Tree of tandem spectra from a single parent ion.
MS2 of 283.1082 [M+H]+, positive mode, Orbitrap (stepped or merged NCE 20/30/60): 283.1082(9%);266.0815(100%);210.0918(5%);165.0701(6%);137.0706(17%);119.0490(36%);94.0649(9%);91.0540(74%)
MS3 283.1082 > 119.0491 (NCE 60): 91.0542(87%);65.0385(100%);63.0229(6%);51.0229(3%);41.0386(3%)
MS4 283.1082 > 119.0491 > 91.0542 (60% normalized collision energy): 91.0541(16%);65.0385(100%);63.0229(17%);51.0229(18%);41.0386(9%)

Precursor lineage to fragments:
C16H15N2O3+ -(C8H8N2O2)-> C8H7O+ -(CO)-> C7H7+
Question: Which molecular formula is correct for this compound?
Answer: C16H14N2O3
Question: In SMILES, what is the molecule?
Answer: NC(=O)c1cccc(NC(=O)C2COc3ccccc32)c1
